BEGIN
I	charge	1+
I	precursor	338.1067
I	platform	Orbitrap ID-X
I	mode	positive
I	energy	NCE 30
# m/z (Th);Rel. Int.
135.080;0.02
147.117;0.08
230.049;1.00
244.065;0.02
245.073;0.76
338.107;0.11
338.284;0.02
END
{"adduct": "[M+H]+", "formula": "C17H15N5OS", "name": "6-(1-phenoxypropyl)-3-(pyridin-3-yl)[1,2,4]triazolo[3,4-b][1,3,4]thiadiazole", "smiles": "CCC(Oc1ccccc1)c1nn2c(-c3cccnc3)nnc2s1"}
